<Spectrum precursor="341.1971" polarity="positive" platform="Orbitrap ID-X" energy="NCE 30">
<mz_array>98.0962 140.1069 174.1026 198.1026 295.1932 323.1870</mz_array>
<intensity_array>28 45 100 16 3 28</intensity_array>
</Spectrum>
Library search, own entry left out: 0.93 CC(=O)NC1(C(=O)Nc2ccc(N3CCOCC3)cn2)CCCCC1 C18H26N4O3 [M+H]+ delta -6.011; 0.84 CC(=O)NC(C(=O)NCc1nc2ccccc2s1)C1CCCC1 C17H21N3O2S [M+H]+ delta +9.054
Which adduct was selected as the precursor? [M+H]+
Possible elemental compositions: C19H24N4O2 (-0.3 ppm), C16H28ClF3N2 (+1.5 ppm), C14H25ClN8 (+2.2 ppm); 18 CHNOPSFCl formulas within 5 ppm
Which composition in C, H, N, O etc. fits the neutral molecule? C19H24N4O2
Annotate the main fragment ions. 323.1870 C19H23N4O+, 198.1026 C12H12N3+, 174.1026 C10H12N3+, 140.1069 C8H14NO+, 98.0962 C6H12N+
How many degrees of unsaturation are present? 10
Give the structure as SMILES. CC(=O)NC1(C(=O)Nc2cc(C)n(-c3ccccc3)n2)CCCCC1
Name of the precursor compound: 1-acetamido-N-(5-methyl-1-phenyl-1H-pyrazol-3-yl)cyclohexane-1-carboxamide
